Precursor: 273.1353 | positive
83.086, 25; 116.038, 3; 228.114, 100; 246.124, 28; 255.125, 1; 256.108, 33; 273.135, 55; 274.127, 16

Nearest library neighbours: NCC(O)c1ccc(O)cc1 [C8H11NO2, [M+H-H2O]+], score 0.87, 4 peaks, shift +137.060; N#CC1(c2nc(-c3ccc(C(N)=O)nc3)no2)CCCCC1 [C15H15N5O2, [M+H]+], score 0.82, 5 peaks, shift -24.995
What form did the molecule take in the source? [M+H]+
Chemical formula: C14H16N4O2
Which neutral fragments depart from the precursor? H3N (ammonia) to 256.108; CH3NO (formamide (or NH3 + CO)) to 228.114
What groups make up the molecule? amide; pyridine
Connectivity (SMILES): NC(=O)c1ccc(-c2noc(C3CCCCC3)n2)cn1
MS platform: Bruker timsTOF Pro 2
Energy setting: 20/40/60 eV combined
CCS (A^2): 170.3
